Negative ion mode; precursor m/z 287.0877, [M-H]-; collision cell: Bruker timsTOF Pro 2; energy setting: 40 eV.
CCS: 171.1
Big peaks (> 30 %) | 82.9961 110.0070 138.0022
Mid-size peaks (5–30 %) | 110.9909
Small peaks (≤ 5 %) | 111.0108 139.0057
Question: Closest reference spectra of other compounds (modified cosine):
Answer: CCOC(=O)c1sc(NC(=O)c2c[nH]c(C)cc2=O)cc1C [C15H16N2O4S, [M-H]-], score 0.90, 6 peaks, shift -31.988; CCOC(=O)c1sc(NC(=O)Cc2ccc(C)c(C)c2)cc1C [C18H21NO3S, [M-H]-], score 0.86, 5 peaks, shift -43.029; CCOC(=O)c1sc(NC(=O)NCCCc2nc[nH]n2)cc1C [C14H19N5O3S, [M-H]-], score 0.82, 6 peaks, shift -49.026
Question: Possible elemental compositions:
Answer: C12H17FN2O3S (+2.0 ppm), C13H10F2N6 (+5.1 ppm), C12H20ClF3S (+8.1 ppm), C12H14F2N2O4 (+9.8 ppm); 44 CHNOPSFCl formulas within 10 ppm
Question: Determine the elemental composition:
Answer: C12H17FN2O3S
Question: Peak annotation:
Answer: 138.0022 C6H4NOS-, 110.9909 C5H3OS-, 110.0070 C5H4NS-
Question: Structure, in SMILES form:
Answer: CCOC(=O)c1sc(NC(=O)NCCCF)cc1C
Question: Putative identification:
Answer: ethyl 5-{[(3-fluoropropyl)carbamoyl]amino}-3-methylthiophene-2-carboxylate
